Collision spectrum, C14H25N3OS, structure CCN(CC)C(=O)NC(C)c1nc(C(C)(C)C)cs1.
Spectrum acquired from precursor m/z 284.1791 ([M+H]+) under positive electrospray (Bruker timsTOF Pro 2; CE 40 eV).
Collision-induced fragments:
100.0764 35
152.0536 80
153.0613 227
168.0846 999
